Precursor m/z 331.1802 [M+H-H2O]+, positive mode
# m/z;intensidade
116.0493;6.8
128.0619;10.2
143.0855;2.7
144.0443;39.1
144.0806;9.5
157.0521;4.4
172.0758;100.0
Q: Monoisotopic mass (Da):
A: 348.1838
Q: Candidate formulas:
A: C22H24N2O2 (-0.8 ppm), C15H29F4O2P (-1.8 ppm), C17H27F3N2S (-3.5 ppm), C11H26F2N4O6 (+4.2 ppm), C15H29FN4S2 (+4.9 ppm); 21 CHNOPSFCl formulas within 5 ppm
Q: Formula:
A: C22H24N2O2
Q: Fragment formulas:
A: 172.0758 C11H10NO+; 144.0806 C10H10N+; 144.0443 C9H6NO+; 128.0619 C10H8+; 116.0493 C8H6N+
Q: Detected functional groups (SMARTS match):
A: amide; alcohol; benzene ring; indole
Q: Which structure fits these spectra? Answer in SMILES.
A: c1c(C(=O)NCC2(C(O)c3ccccc3)CC2)c2ccccc2n1CC
Q: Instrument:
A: Orbitrap ID-X
Q: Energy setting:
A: 60% (normalized)
